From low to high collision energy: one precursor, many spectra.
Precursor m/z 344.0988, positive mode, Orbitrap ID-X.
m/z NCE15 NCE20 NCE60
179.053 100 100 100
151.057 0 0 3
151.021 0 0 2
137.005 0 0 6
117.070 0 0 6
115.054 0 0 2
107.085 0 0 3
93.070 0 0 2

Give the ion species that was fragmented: [M+H]+
Top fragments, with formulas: 179.053 C10H11OS+
Based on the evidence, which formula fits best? C15H21NO4S2
Structure, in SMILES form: C1CC(C)Cc2cc(C(=O)NS(=O)(=O)CC3CCCO3)sc21
